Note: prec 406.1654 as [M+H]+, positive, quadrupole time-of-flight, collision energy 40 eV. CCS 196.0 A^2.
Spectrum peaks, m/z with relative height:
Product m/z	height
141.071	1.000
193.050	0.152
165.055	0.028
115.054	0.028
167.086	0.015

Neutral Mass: 405.1576
Formula: C24H23NO5
Precursor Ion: C24H24NO5+
Fragments: 193.050 C10H9O4+, 141.071 C11H9+
Smiles: COc1cc(C(=O)N2CC(OCc3cccc4ccccc34)C2)cc2c1OCCO2
